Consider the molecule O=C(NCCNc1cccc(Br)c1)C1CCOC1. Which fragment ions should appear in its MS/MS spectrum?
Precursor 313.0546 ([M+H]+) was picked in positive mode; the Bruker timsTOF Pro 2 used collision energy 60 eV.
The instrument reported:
68.050 84 C4H6N+
69.034 56 C4H5O+
71.050 6 C4H7O+
80.049 10 C5H6N+
81.033 6 C5H5O+
91.055 7 C7H7+
92.063 3
98.060 100 C5H8NO+
99.043 2 C5H7O2+
112.076 85 C6H10NO+
118.066 44 C8H8N+
142.087 71 C7H12NO2+
Collision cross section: 166.3
